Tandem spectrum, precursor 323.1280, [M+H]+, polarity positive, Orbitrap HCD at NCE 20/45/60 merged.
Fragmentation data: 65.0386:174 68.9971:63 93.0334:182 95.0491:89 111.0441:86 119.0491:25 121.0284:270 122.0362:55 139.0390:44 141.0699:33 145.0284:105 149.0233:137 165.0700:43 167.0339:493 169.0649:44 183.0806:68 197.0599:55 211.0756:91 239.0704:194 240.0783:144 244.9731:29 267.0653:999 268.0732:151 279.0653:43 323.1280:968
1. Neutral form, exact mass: 322.1205
2. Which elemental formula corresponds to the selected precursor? C20H19O4+
3. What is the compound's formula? C20H18O4
4. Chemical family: Flavonoids / Flavones
5. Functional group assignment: phenol; benzene ring; prenyl
6. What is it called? Licoflavone A
7. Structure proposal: c1(O)cc2oc(-c3ccc(O)cc3)cc(=O)c2cc1CC=C(C)C
8. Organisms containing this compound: Glycyrrhiza uralensis, Glycyrrhiza inflata, Glycyrrhiza glabra and others
